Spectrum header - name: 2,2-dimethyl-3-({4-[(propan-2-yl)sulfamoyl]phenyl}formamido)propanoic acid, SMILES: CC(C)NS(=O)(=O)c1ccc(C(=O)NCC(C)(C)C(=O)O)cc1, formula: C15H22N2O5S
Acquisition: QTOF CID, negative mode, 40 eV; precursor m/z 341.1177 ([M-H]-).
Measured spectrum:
198.060 ... 100 [C9H12NO2S-]
156.011 ... 13 [C6H6NO2S-]
241.064 ... 9 [C10H13N2O3S-]
118.067 ... 6 [C8H8N-]
241.069 ... 5
122.030 ... 4 [C3H8NO2S-]
140.999 ... 3
63.963 ... 2 [O2S-]
CCS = 188.1
